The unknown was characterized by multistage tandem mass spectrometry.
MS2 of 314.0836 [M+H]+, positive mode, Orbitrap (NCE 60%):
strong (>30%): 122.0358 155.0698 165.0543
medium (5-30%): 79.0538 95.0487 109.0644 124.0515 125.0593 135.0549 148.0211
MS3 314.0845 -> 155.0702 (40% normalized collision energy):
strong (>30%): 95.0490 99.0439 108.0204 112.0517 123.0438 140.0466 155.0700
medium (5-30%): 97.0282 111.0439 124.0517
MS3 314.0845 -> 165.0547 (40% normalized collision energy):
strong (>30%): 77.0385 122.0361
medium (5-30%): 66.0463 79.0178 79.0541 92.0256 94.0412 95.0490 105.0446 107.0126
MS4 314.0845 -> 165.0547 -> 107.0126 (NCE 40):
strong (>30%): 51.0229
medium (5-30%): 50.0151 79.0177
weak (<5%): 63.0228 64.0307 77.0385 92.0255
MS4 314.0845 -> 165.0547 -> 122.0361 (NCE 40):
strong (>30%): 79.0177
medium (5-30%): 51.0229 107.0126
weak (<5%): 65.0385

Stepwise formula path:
C17H16NO3S+ -(C8H7NS)-> C9H9O3+ -(C3H6O)-> C6H3O2+
C17H16NO3S+ -(C8H7NS)-> C9H9O3+ -(C2H3O)-> C7H6O2+
{"formula": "C17H15NO3S", "smiles": "COc1cc(OC)cc(C(=O)Nc2ccc3sccc3c2)c1"}
